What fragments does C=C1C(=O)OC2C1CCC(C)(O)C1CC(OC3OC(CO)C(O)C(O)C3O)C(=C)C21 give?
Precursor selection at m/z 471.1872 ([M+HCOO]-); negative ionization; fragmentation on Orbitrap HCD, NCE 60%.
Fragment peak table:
| m/z | int [%] |
| --- | --- |
| 44.998 | 100 |
| 59.013 | 11 |
| 71.013 | 7 |
